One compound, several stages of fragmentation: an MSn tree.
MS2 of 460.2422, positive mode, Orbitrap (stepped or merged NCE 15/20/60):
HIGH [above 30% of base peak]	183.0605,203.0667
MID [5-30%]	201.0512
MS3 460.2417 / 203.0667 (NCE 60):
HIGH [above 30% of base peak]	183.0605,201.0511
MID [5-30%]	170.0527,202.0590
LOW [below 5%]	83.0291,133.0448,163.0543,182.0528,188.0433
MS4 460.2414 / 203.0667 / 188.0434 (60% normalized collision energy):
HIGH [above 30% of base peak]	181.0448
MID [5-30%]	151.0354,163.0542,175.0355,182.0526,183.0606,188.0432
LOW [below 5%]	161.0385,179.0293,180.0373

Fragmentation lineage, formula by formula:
C25H32F2N3O3+, minus C12H23N3O3 gives C13H9F2+, minus CH3 gives C12H6F2+
Adduct	[M+H]+
Formula	C25H31F2N3O3
Smiles	CCC(C)C(NC(=O)N1CCN(C(c2ccc(F)cc2)c2ccc(F)cc2)CC1)C(=O)OC
Name	C25H31F2N3O3
